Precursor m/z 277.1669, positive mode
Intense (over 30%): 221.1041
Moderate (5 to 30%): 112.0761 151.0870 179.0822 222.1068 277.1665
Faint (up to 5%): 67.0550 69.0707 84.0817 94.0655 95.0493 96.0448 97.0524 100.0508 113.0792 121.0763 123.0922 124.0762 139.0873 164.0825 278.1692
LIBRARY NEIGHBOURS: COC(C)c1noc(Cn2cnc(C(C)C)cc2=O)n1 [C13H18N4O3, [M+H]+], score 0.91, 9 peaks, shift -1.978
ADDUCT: [M+H]+
FORMULA: C14H20N4O2
FRAGMENTS: 221.1041 C10H13N4O2+, 151.0870 C8H11N2O+
NAME: 3-[(3-tert-butyl-1,2,4-oxadiazol-5-yl)methyl]-6-(propan-2-yl)-3,4-dihydropyrimidin-4-one
SMILES: CC(C)c1cc(=O)n(Cc2nc(C(C)(C)C)no2)cn1
INSTRUMENT: Bruker timsTOF Pro 2
COLLISION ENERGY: stepped 20/40/60 eV
CCS: 172.7
